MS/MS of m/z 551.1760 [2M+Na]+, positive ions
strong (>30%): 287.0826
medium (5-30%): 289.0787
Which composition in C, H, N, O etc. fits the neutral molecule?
C13H16N2O2S
Instrument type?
Bruker timsTOF Pro 2
CE:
20 eV
Collision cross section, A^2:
239.8
